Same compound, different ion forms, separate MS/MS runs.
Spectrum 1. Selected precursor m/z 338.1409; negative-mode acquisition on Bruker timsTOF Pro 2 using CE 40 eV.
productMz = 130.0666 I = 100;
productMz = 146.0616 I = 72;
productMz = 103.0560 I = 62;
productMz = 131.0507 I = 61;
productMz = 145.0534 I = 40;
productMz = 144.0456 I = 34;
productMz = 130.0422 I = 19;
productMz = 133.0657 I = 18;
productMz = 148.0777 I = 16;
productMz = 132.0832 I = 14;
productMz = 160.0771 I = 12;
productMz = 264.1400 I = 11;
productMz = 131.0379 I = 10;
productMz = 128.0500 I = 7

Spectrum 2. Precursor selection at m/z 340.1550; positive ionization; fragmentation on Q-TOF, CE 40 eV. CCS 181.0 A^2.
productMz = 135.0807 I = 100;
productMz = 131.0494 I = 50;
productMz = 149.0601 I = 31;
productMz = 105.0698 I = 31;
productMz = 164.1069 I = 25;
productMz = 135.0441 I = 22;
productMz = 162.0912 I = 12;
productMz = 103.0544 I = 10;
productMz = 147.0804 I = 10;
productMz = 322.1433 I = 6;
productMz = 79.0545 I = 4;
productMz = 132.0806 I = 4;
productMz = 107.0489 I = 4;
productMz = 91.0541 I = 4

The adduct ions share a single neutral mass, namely 339.1482 from 338.1409 as [M-H]-, 339.1477 from 340.1550 as [M+H]+.
FORMULA	C20H21NO4
FRAGMENTS	from the [M-H]- precursor, 146.0616 C9H8NO-, 145.0534 C9H7NO-, 131.0507 C9H7O-, 130.0666 C9H8N-, 103.0560 C8H7-
SMILES	COc1ccc2c(c1)CN(C(=O)CCc1ccc(C(=O)O)cc1)CC2
NAME	4-[3-(7-methoxy-1,2,3,4-tetrahydroisoquinolin-2-yl)-3-oxopropyl]benzoic acid
